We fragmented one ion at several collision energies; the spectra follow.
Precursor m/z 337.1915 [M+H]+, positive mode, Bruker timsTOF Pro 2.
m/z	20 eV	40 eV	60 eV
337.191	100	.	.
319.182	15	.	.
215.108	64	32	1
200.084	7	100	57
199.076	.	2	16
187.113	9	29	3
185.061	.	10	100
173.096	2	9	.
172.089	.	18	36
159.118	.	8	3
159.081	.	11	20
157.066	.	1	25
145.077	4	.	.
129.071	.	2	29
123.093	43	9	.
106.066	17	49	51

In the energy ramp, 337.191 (C21H25N2O2+) starts as the base peak and 185.061 (C12H9O2+) ends as it.
- Note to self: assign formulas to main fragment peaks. 319.182 C21H23N2O+, 215.108 C14H15O2+, 200.084 C13H12O2+, 199.076 C13H11O2+, 187.113 C13H15O+, 185.061 C12H9O2+, 172.089 C12H12O+, 159.081 C11H11O+
- Candidate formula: C21H24N2O2
- Structure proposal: Cc1cc2c(cc1C)C1(CCO2)CC1C(=O)NC(C)c1ccccn1
